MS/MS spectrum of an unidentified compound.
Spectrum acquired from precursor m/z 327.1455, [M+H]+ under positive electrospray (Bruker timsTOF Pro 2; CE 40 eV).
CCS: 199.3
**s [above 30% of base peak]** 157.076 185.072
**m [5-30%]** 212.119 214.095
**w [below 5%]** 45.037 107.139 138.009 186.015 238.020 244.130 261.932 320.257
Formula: C17H18N4O3
Smiles: n1c(C)c(C)nc2ccc(C(=O)N(CC)C3CC(=O)NC3=O)cc12
